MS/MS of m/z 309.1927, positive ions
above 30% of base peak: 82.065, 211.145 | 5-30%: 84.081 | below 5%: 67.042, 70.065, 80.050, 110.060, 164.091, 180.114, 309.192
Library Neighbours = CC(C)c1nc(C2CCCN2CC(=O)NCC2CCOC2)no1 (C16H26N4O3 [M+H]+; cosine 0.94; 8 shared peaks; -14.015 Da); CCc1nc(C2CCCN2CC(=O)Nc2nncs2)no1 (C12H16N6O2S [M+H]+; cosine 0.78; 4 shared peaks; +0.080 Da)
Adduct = [M+H]+
Formula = C15H24N4O3
Rdbe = 6
Smiles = CCc1nc(C2CCCN2CC(=O)NCC2CCOC2)no1
Instrument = Bruker timsTOF Pro 2
Collision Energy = 20/40/60 eV combined
Ccs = 175.0
